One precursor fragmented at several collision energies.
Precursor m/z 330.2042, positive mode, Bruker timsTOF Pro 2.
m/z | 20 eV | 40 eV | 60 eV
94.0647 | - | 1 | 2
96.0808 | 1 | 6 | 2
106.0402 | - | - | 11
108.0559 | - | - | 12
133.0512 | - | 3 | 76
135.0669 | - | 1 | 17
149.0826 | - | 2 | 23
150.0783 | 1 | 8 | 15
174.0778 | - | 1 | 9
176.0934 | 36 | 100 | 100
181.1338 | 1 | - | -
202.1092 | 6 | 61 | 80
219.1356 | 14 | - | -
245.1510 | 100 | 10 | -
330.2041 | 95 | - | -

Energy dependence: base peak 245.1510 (C12H17N6+) at low CE -> 176.0934 (C8H10N5+) at high CE.
Q: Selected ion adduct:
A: [M+H]+
Q: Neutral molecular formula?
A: C16H23N7O
Q: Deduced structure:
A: n1(C)cnc2c(N3CCN(C(C)C(=O)NC4CC4)CC3)ncnc21
